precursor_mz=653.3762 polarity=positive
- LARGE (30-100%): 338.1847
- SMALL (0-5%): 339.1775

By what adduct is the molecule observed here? [2M+Na]+
Molecular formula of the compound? C18H25N3O2
Any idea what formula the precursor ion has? C36H50N6NaO4+
MS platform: Bruker timsTOF Pro 2
Energy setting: stepped 20/40/60 eV
CCS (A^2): 258.9
